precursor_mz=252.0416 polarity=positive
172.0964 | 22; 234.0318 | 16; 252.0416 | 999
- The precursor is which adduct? [M+H]+
- Possible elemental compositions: C10H6FN3O4 (+0.4 ppm), C10H12ClF2NS (-1.5 ppm), C11H10NO4P (-1.7 ppm), C12H10ClNO3 (-2.4 ppm), C7H7F2N3O5 (-4.2 ppm); 12 CHNOPSFCl formulas within 5 ppm
- Give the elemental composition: C12H10ClNO3
- Count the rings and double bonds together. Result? 8
- Functional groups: carboxylic acid; benzene ring; pyridine; aryl chloride
- Resolved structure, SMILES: CCn1cc(C(=O)O)c(=O)c2cc(Cl)ccc21
- Instrument: Orbitrap ID-X
- Collision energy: NCE 20
